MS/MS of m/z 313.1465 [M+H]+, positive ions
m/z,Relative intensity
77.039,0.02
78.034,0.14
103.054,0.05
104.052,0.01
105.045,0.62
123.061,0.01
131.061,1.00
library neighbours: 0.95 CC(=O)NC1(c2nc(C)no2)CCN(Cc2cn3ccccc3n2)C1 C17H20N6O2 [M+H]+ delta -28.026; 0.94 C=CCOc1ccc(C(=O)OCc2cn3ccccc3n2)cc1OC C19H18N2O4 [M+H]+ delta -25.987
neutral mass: 312.1386
candidate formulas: C9H19ClF2N8 (+1.0 ppm), C17H17FN4O (+1.9 ppm), C20H16N4 (+5.5 ppm), C16H21FO5 (+6.2 ppm); 36 CHNOPSFCl formulas within 10 ppm
formula: C17H17FN4O
diagnostic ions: 77.039 = phenyl
groups: urea, benzene ring, pyridine, imidazole, aryl fluoride
smiles: O=C(NCCc1ccccc1F)NCc1cn2ccccc2n1
instrument: Bruker timsTOF Pro 2
collision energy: 60 eV
ccs: 170.3
